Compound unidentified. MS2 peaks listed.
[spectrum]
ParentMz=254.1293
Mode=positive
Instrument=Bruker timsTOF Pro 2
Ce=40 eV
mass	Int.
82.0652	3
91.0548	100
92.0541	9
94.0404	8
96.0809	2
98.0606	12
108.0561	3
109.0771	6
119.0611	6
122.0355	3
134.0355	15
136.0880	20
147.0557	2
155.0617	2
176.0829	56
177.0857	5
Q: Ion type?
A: [M+H]+
Q: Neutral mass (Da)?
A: 253.1215
Q: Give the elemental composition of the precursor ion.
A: C15H16N3O+
Q: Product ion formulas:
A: 176.0829 C9H10N3O+; 136.0880 C7H10N3+; 134.0355 C6H4N3O+; 119.0611 C7H7N2+; 109.0771 C6H9N2+; 108.0561 C5H6N3+; 94.0404 C4H4N3+; 91.0548 C7H7+
Q: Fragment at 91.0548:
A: C7H7+
Q: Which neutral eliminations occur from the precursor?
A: C6H6 (benzene) to 176.0829
Q: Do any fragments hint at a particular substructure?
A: 91.0548 = benzyl/tropylium
Q: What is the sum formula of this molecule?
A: C15H15N3O
Q: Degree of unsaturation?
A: 10
Q: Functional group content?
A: aniline nitrogen, nitrile, benzene ring, pyrrolidine
Q: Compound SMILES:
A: c1ccc(Cc2nc(C#N)c(N3CCCC3)o2)cc1
